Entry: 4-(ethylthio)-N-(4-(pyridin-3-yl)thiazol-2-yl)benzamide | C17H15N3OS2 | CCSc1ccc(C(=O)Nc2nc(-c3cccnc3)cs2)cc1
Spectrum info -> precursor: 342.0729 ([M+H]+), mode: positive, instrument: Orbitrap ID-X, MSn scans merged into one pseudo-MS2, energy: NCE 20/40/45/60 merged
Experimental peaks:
137.0053	999
342.0727	852
65.0385	457
109.0105	394
176.0276	199
165.0366	172
177.0354	168
135.9976	108
68.9792	91
135.0136	55
105.0446	55
108.0027	55
151.0321	50
178.0433	31
136.0214	29
127.0211	28
